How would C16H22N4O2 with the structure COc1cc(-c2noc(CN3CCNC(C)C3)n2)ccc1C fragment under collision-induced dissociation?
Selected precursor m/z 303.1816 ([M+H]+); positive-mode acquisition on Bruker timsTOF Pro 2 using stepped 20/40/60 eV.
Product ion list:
70.065 | 0.109 "C4H8N+"; 72.081 | 0.033 "C4H10N+"; 84.081 | 0.047 "C5H10N+"; 98.084 | 0.303 "C5H10N2+"; 113.108 | 1.000 "C6H13N2+"
Ion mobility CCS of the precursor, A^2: 177.8
